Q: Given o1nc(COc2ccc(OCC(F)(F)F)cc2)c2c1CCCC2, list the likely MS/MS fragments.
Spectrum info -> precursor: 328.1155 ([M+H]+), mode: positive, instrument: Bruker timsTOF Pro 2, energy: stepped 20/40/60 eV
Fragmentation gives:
ions <- data.frame(mz = c(77.040, 79.056, 80.052, 81.071, 93.061, 94.066, 108.082, 109.054, 136.077, 137.084, 191.032, 205.048, 206.046, 283.096, 300.122, 328.116),
  intensity = c(9, 11, 6, 7, 4, 4, 6, 6, 30, 24, 5, 24, 7, 6, 10, 100),
  label = c(NA, NA, NA, "C6H9+", NA, NA, NA, NA, NA, NA, "C8H6F3O2+", "C9H8F3O2+", NA, NA, "C15H17F3NO2+", "C16H17F3NO3+"))
CCS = 180.0
